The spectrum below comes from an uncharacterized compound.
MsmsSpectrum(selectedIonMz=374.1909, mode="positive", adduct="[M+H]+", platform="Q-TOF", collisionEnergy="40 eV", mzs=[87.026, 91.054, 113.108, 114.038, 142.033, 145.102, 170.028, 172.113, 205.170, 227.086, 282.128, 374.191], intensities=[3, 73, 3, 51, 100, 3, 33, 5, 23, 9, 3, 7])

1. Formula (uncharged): C20H27N3O2S
2. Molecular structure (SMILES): C(=O)(Cn1c(C)c(C)sc1=O)N1CCCN(Cc2ccccc2)CC1C
